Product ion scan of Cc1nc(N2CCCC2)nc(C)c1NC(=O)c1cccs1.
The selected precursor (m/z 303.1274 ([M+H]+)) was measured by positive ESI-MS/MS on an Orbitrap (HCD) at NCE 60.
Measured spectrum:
55.0541;5 C4H7+ | 70.0650;5 C4H8N+ | 110.9898;100 C5H3OS+ | 123.0790;12 C6H9N3+ | 149.0820;10 C7H9N4+ | 150.1027;5 C8H12N3+ | 152.0817;6 C7H10N3O+ | 152.1181;13 | 163.0978;5 C8H11N4+ | 164.1055;17 C8H12N4+ | 164.1188;4 C9H14N3+ | 166.0322;15 | 177.0772;27 C8H9N4O+ | 191.1291;10 C10H15N4+ | 192.1370;29 C10H16N4+ | 217.1086;11 C11H13N4O+ | 219.1242;20 C11H15N4O+ | 261.0807;21 C12H13N4OS+ | 301.1121;16 | 303.1279;14 C15H19N4OS+
